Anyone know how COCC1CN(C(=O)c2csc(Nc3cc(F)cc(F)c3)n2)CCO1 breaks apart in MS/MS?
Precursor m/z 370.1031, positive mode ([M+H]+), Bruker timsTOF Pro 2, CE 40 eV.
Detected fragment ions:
ABUNDANT (over 30%): 239.009 [C10H5F2N2OS+]; 211.015 | LESS ABUNDANT (5 to 30%): 140.031; 170.996; 169.988; 238.025; 257.020 | LOW ABUNDANCE (up to 5%): 184.004
